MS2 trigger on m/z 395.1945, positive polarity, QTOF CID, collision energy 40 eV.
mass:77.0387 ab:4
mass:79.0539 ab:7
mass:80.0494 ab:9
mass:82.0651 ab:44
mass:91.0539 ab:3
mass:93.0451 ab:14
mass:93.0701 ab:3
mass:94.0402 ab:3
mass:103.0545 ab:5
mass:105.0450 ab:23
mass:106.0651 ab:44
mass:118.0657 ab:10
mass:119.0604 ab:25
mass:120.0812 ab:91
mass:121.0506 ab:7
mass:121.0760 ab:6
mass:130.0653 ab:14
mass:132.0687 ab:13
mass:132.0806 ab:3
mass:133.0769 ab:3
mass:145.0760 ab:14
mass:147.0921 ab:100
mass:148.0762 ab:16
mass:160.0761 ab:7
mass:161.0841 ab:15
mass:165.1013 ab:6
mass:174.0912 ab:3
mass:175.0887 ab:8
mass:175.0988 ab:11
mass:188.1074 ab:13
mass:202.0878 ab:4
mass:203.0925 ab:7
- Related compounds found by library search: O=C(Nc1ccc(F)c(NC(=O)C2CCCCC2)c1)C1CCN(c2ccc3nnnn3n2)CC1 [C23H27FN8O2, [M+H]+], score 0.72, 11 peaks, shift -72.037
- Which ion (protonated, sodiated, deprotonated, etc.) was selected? [M+H]+
- Composition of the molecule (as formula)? C19H22N8O2
- Determine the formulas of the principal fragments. 148.0762 C9H10NO+; 147.0921 C9H11N2+; 120.0812 C8H10N+; 106.0651 C7H8N+; 82.0651 C5H8N+
- What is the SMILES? C1CN(c2ccc3nnnn3n2)CCC1C(=O)N(CCC(N)=O)c1ccccc1
